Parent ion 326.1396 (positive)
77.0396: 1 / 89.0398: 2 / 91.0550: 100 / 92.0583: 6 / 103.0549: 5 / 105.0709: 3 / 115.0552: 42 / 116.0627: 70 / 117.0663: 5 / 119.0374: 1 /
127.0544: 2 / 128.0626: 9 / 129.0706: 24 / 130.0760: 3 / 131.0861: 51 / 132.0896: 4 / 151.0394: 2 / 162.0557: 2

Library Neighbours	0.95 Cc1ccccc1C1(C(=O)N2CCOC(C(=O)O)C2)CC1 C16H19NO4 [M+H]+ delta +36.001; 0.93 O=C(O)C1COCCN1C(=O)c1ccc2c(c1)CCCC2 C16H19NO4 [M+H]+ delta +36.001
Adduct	[M+H]+
Neutral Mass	325.1314
Formula	C19H19NO4
Fragments	131.0861 C10H11+; 129.0706 C10H9+; 128.0626 C10H8+; 116.0627 C9H8+; 115.0552 C9H7+; 103.0549 C8H7+; 91.0550 C7H7+
Smiles	COc1cc(NC(=O)C2(c3cccc(C)c3)CC2)ccc1C(=O)O
Instrument	Bruker timsTOF Pro 2
Collision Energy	60 eV
Ccs	184.1
